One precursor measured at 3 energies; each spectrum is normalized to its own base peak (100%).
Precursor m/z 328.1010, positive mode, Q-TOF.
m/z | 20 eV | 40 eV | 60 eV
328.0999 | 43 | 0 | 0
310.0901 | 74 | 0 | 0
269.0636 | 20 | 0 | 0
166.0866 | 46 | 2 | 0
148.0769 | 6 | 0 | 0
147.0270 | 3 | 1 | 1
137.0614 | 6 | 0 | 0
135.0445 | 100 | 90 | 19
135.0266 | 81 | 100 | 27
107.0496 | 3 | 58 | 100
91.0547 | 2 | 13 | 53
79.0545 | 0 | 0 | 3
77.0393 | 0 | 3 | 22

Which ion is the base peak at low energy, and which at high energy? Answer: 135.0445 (C8H7O2+) and 107.0496 (C7H7O+), respectively.
ADDUCT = [M+H]+
FRAGMENTS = 310.0901 C18H16NO2S+; 166.0866 C9H12NO2+; 135.0445 C8H7O2+; 135.0266 C8H7S+; 107.0496 C7H7O+; 91.0547 C7H7+; 77.0393 C6H5+
FORMULA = C18H17NO3S
SMILES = CN(Cc1ccc(C(=O)O)cc1)C(=O)C1CSc2ccccc21
